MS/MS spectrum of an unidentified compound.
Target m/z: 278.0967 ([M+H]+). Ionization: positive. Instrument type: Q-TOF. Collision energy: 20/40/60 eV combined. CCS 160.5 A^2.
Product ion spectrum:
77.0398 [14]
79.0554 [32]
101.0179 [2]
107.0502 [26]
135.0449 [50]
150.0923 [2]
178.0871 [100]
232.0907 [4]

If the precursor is [M+H]+, then M = 278.0967 - 1.0073 = 277.0894 Da.
10 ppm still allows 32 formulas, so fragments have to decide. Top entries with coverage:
C13H15N3O2S +3.3 ppm, 100%
C10H14ClF2N5 -4.2 ppm, 100%
C10H13F2N3O4 +7.3 ppm, 100%
C15H13F2NO2 -7.3 ppm, 100%
Although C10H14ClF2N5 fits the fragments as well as C13H15N3O2S does, the formula is C13H15N3O2S (+3.3 ppm, RDBE 8).
Given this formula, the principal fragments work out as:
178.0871 C10H12NO2+, loss of C3H4N2S
135.0449 C8H7O2+, loss of C5H9N3S
107.0502 C7H7O+, loss of C6H9N3OS
79.0554 C6H7+, loss of C7H9N3O2S
77.0398 C6H5+, loss of C7H11N3O2S; phenyl
Compound: Cc1nnc(CN(C)C(C(=O)O)c2ccccc2)s1; Formula: C13H15N3O2S
